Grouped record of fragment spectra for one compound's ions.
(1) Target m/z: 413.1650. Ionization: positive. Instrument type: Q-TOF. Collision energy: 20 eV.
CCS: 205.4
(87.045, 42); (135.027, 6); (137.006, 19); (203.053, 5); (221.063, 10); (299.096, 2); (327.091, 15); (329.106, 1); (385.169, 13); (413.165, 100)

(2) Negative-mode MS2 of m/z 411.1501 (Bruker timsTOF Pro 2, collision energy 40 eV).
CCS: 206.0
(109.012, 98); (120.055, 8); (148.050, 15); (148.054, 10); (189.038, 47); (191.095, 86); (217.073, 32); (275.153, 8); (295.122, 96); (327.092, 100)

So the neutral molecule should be 412.1577 from 413.1650 as [M+H]+, 412.1574 from 411.1501 as [M-H]-.
Q: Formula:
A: C21H24N4O3S
Q: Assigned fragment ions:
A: from the [M-H]- precursor, 327.092 C16H15N4O2S-; 217.073 C10H9N4O2-; 191.095 C9H11N4O-; 189.038 C11H9OS-; 109.012 C6H5S-
Q: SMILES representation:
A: O=C1CN(c2ccc(NC(=O)c3ccccc3SCC3CCCO3)cn2)CCN1
